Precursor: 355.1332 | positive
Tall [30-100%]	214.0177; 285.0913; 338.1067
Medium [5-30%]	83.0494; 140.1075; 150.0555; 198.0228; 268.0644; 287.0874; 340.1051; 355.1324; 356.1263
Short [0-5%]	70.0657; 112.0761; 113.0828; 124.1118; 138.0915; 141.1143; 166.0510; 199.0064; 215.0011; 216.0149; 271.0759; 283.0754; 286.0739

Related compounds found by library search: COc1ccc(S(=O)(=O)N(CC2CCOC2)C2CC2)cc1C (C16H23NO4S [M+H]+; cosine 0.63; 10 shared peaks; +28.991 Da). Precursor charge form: [M+H]+. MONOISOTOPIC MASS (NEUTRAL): 354.1249. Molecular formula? C16H22N2O5S. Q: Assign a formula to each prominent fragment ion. 338.1067 C16H20NO5S+, 287.0874 C15H15N2O2S+, 285.0913 C12H17N2O4S+, 268.0644 C12H14NO4S+, 214.0177 C8H8NO4S+, 198.0228 C8H8NO3S+, 140.1075 C8H14NO+, 83.0494 C5H7O+. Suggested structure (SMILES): COc1ccc(S(=O)(=O)N(CC2CCOC2)C2CC2)cc1C(N)=O. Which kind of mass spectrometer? Bruker timsTOF Pro 2. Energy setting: 20 eV. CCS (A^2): 176.1.
